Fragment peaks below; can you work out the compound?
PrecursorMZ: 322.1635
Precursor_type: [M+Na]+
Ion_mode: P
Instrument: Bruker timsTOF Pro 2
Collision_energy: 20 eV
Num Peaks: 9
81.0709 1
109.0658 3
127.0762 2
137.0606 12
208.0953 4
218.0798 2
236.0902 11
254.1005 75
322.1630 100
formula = C16H21N5O
smiles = C1C(c2n[nH]c(C3CC3)n2)CCCN1C(=O)c1cc[nH]c1C
